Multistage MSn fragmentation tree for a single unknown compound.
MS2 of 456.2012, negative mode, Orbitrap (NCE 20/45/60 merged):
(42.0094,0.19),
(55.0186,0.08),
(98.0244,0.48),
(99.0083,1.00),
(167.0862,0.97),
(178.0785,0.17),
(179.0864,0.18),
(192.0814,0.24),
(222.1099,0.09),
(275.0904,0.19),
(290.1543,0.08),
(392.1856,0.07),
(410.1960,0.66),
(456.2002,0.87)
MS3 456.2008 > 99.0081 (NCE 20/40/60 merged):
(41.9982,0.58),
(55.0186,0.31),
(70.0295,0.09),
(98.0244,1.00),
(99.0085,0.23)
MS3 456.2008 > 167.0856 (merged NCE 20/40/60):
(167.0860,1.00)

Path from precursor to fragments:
C25H30NO7- -(C21H27NO4)-> C4H3O3-
C25H30NO7- -(C12H19NO7)-> C13H11-
1. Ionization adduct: [M+HCOO]-
2. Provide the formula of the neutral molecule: C24H29NO5
3. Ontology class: Biphenyls and derivatives
4. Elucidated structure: CCOC(=O)C(C)CC(Cc1ccc(-c2ccccc2)cc1)NC(=O)CCC(=O)O
5. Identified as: Sacubitril
